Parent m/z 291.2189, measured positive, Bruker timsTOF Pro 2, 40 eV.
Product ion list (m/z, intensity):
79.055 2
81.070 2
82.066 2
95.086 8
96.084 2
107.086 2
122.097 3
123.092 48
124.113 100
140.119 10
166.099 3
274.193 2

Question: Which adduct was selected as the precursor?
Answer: [M+H]+
Question: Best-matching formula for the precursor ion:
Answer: C16H27N4O+
Question: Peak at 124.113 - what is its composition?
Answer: C8H14N+
Question: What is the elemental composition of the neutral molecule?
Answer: C16H26N4O
Question: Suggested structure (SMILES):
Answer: Cc1cc(CCNC(=O)C23CCCCC2NCC3)nn1C
